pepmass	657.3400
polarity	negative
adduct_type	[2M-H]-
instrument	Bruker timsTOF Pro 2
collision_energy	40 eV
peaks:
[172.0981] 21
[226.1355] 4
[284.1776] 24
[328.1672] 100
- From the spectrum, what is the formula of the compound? C18H23N3O3
- Can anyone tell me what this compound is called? 2-{6,6-dimethyl-4-[(3-phenyl-1H-pyrazol-5-yl)methyl]morpholin-2-yl}acetic acid
- Give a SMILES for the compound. CC1(C)CN(Cc2cc(-c3ccccc3)n[nH]2)CC(CC(=O)O)O1
